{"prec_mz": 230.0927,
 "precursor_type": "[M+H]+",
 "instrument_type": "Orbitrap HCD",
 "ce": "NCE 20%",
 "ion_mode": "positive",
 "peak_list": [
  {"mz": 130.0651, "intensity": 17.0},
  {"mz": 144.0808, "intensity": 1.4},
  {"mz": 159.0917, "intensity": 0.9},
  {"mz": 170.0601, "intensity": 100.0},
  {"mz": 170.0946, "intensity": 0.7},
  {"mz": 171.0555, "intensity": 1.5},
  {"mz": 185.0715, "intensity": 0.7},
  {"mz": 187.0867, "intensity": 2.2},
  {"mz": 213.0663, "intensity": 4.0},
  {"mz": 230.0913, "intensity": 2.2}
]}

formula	C12H11N3O2
groups	benzene ring, indole
smiles	NC1=NC(=O)C(Cc2c[nH]c3ccccc23)O1
name	(5R)-2-imino-5-(1H-indol-3-ylmethyl)-5H-1,3-oxazol-4-ol
